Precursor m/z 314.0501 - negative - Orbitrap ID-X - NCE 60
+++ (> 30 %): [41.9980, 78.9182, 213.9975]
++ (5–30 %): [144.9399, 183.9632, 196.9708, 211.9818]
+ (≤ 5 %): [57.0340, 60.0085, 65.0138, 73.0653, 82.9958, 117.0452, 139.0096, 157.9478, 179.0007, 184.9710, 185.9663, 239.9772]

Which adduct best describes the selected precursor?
[M-H]-
Uncharged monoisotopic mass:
315.0582
Identify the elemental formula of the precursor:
C12H17BrN3O2-
Q: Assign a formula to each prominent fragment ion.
213.9975 C7H9BrN3-; 183.9632 C6H5BrN2-; 144.9399 C3H2BrN2-; 78.9182 Br-; 41.9980 CNO-
Which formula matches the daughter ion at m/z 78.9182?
Br-
Detected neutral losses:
C5H8O2 (C5H8O2 (Boc group as isobutene + CO2)) to 213.9975
Do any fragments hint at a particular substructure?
78.9182 = bromide, 41.9980 = cyanate
Based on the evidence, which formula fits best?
C12H18BrN3O2
Double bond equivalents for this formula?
5
Structural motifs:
carbamate; pyrrolidine; imidazole; aryl bromide
Any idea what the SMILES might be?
CC(C)(C)OC(=O)N1CCCC1c1ncc(Br)[nH]1
